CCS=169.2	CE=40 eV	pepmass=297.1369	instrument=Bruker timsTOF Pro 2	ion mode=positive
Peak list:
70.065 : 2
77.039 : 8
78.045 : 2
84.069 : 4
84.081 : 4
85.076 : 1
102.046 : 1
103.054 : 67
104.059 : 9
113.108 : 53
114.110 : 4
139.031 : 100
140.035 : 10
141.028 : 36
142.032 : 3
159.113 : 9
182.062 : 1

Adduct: [M+H]+
Formula: C15H21ClN2O2
Smiles: CC(C(=O)O)N1CCN(C(C)c2ccc(Cl)cc2)CC1
